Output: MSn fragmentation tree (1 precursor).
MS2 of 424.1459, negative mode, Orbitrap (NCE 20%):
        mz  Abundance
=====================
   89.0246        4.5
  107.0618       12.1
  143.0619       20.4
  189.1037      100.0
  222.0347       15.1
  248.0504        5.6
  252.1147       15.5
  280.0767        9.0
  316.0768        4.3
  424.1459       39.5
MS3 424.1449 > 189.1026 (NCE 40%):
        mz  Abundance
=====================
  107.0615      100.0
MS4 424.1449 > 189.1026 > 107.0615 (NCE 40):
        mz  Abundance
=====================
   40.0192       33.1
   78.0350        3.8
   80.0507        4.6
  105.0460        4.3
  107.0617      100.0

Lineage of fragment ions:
C21H22N5O3S- -(C10H9N3O2S)-> C11H13N2O- -(C5H6O)-> C6H7N2-
What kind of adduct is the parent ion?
[M-H]-
What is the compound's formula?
C21H23N5O3S
SMILES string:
n1(-c2ccccc2)cc(S(=O)(=O)N2CCCC(C(=O)Nc3ccc(C)cn3)C2)cn1
